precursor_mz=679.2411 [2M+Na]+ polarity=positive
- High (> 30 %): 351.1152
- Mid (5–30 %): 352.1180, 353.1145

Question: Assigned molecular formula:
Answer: C15H21FN2O3S
Question: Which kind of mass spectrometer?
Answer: Bruker timsTOF Pro 2
Question: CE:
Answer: 20/40/60 eV combined
Question: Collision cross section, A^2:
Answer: 262.7
